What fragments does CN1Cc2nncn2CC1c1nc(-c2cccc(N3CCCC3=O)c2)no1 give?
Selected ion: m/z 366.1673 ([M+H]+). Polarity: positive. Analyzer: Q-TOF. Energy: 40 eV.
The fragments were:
dominant, above 30% of base peak: 109.077 / 137.083
intermediate, 5-30%: 68.050 / 82.066 / 96.057 / 160.076 / 202.098 / 228.077 / 256.132
minor, below 5%: 70.041 / 111.067 / 123.067 / 165.078 / 174.093 / 214.098 / 255.125 / 269.140 / 366.167
